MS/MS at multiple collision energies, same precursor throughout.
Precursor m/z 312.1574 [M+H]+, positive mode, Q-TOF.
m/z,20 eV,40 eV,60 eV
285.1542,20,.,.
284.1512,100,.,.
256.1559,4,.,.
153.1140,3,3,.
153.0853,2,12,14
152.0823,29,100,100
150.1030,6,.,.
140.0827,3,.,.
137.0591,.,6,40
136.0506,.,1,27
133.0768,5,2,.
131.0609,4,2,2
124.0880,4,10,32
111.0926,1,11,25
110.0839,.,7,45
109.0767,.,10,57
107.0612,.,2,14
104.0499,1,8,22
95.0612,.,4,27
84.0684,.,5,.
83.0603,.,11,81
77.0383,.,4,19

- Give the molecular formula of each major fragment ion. 152.0823 C7H10N3O+, 136.0506 C6H6N3O+, 124.0880 C6H10N3+, 111.0926 C6H11N2+, 110.0839 C6H10N2+, 109.0767 C6H9N2+, 107.0612 C6H7N2+, 95.0612 C5H7N2+
- Composition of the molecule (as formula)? C15H17N7O
- Please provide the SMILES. Cc1nn(C)c(C)c1NC(=O)Cn1nnc(-c2ccccc2)n1
